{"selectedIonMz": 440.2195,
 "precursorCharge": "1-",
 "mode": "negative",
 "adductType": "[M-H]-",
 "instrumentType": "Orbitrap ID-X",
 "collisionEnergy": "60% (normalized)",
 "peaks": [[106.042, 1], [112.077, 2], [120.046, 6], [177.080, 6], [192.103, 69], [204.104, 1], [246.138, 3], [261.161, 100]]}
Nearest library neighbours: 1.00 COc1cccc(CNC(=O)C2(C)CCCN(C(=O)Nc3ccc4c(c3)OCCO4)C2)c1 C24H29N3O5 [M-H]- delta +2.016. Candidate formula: C24H31N3O5. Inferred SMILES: COc1cccc(CNC(=O)C2(C)CCCN(C(=O)Nc3cc(OC)cc(OC)c3)C2)c1. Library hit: N1-(3,5-DIMETHOXYPHENYL)-N3-[(3-METHOXYPHENYL)METHYL]-3-METHYLPIPERIDINE-1,3-DICARBOXAMIDE.
